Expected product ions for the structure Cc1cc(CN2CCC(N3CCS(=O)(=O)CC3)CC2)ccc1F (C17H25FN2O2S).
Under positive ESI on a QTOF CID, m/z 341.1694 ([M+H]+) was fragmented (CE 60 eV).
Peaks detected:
| mass | rel. int. |
| --- | --- |
| 77.0389 | 8 |
| 97.0452 | 2 |
| 103.0551 | 11 |
| 123.0614 | 100 |
Ion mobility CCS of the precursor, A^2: 175.3
